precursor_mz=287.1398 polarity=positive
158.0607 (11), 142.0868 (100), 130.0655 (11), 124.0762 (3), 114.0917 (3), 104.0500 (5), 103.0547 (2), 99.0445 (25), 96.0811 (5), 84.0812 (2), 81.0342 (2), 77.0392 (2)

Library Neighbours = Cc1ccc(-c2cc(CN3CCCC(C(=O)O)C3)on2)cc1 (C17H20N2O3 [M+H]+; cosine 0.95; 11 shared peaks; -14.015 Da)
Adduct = [M+H]+
Candidate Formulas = C13H19FN2O4 (-1.3 ppm), C16H18N2O3 (+2.7 ppm), C13H22N2O3S (-9.1 ppm); 31 CHNOPSFCl formulas within 10 ppm
Formula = C16H18N2O3
Diagnostic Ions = 84.0812 = tetrahydropyridinium (piperidine type); 77.0392 = phenyl
Rdbe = 9
Groups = carboxylic acid; tertiary amine; benzene ring; piperidine
Smiles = O=C(O)C1CCCN(Cc2cc(-c3ccccc3)no2)C1
Instrument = Bruker timsTOF Pro 2
Collision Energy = 40 eV
Ccs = 172.8
